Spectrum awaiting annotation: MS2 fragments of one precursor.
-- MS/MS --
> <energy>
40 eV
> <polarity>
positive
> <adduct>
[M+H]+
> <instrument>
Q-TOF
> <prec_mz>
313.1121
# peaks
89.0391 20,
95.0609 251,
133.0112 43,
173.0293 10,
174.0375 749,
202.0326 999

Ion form [M+H]+; neutral M computed as 313.1121 - 1.0073 = 312.1048.
Of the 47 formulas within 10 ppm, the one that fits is C16H16N4OS (+1.1 ppm, RDBE 11).
Interpretation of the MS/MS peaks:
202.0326 C11H8NOS+, loss of C5H9N3
174.0375 C10H8NS+, loss of C6H9N3O
95.0609 C5H7N2+, loss of C11H10N2OS
Output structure Cc1nc(-c2ccc(C(=O)NCCc3ncc[nH]3)cc2)cs1, formula C16H16N4OS.
